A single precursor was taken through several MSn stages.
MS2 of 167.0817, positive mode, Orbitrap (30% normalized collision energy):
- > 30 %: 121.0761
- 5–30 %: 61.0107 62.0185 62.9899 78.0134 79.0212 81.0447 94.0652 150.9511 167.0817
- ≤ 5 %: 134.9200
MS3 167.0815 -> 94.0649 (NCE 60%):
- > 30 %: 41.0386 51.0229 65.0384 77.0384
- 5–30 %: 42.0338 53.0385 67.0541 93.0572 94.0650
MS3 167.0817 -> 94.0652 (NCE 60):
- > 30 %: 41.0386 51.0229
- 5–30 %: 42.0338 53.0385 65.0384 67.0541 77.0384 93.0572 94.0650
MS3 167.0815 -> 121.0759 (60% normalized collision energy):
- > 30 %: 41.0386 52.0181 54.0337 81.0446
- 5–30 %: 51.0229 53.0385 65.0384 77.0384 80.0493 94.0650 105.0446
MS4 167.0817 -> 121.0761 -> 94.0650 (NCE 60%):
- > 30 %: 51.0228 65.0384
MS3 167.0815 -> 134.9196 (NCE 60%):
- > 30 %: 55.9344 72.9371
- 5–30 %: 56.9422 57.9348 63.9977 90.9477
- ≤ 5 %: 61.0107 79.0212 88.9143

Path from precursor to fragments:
C8H11N2O2+ -(CH2O2)-> C7H9N2+ -(CHN)-> C6H8N+
Which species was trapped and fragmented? [M+H]+. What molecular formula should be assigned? C8H10N2O2. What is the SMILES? O=C(O)Cn1ccc(C2CC2)n1.
